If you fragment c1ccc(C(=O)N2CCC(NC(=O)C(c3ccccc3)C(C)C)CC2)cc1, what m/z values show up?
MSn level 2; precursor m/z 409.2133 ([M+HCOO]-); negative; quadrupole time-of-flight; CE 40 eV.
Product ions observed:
INTENSE:
133.1019
MODERATE:
117.0695 363.2067
FAINT:
363.1993
